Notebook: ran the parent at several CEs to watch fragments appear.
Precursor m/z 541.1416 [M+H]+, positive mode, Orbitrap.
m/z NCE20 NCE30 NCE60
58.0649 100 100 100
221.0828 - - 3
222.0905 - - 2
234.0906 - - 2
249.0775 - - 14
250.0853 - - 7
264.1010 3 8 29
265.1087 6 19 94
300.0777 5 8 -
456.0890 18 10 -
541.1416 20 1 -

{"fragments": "456.0890 C21H19ClN5O3S+; 265.1087 C15H13N4O+; 249.0775 C14H9N4O+; 58.0649 C3H8N+", "formula": "C25H25ClN6O4S", "class": "Amino acids, peptides, and analogues", "smiles": "c1cc(OC)cc(Nc2nc3ccccc3nc2NS(=O)(=O)c2cccc(NC(=O)C(C)(C)N)c2)c1Cl", "name": "Pilaralisib"}
